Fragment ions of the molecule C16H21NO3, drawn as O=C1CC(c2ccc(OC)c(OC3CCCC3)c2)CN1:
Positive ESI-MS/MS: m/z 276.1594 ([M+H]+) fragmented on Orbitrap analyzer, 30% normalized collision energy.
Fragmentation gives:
69.0699 7
84.0444 7
103.0545 3
131.0492 25
137.0598 2
149.0599 3
159.0443 9
163.0756 42
166.0865 11
176.0471 4
191.0705 91
208.0971 100
276.1600 28
